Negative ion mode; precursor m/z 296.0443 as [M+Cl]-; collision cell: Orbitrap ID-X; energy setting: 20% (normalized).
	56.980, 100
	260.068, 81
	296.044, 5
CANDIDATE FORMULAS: C10H13F2N3OS (+0.6 ppm), C8H15F3NO3P (+2.8 ppm), C9H12FN3O5 (-4.6 ppm), C13H12FN3S (+5.0 ppm); 11 CHNOPSFCl formulas within 5 ppm
FORMULA: C10H13F2N3OS
PRECURSOR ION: C10H13ClF2N3OS-
GROUPS: amide
SMILES: O=C(NCC1CCCC(F)(F)C1)c1cnns1
